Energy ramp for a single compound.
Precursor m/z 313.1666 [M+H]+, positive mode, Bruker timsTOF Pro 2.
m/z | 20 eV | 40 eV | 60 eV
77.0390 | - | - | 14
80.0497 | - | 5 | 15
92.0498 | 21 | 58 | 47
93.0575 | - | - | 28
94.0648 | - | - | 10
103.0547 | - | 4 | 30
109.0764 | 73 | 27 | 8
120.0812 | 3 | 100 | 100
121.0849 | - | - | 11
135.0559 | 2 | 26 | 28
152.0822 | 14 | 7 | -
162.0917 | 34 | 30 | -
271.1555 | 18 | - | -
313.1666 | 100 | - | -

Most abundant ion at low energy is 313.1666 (C17H21N4O2+); at high energy it is 120.0812 (C8H10N+).
What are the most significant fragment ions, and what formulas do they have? 271.1555 C15H19N4O+; 162.0917 C10H12NO+; 152.0822 C7H10N3O+; 135.0559 C7H7N2O+; 120.0812 C8H10N+; 109.0764 C6H9N2+; 103.0547 C8H7+; 93.0575 C6H7N+. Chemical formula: C17H20N4O2. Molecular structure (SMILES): c1ccc(C(C)NC(=O)NCc2cccnc2)cc1NC(C)=O.
